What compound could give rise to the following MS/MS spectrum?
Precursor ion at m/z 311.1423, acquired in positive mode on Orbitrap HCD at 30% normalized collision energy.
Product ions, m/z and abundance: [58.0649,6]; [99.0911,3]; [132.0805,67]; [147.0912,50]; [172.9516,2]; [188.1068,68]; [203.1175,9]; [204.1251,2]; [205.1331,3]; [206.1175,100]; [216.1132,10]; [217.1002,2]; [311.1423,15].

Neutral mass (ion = [M+H]+): 311.1423 - 1.0073 = 310.1350 Da.
With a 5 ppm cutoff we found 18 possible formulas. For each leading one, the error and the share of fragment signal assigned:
C15H22N2O3S -0.3 ppm, 99%
C13H16F2N6O -1.1 ppm, 68%
C15H20ClFN4 -3.3 ppm, 68%
C8H19FN8O2S +4.7 ppm, 99%
Tied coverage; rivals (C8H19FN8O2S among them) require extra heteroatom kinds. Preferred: C15H22N2O3S, -0.3 ppm, RDBE 6.
Top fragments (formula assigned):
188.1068 C12H14NO+, loss of C3H9NO2S
132.0805 C9H10N+, loss of C6H13NO3S
58.0649 C3H8N+, loss of C12H15NO3S
The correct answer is 5-METHYL-1-PROPANOYL-N-PROPYL-2,3-DIHYDRO-1H-INDOLE-6-SULFONAMIDE, C15H22N2O3S, SMILES c1(C)cc2c(cc1S(=O)(=O)NCCC)N(C(=O)CC)CC2.
Some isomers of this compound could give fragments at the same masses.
